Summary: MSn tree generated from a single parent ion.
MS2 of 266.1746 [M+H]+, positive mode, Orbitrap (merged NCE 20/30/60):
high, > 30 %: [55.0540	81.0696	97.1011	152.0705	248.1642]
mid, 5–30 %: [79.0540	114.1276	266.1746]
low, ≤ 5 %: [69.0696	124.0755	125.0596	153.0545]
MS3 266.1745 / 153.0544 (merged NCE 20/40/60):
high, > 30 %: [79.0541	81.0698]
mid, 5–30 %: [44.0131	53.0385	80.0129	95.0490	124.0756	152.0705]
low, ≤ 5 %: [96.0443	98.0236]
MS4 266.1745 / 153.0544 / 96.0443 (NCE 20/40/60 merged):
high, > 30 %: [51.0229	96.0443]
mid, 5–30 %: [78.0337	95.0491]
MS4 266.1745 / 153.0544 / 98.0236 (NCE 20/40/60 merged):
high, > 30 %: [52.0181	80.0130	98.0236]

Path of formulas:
C15H24NO3+, minus C7H15N gives C8H9O3+
Which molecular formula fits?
C15H23NO3
Molecular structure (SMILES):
C1=CCC(C(=O)NC2CCC(C)CC2)C(C(=O)O)C1
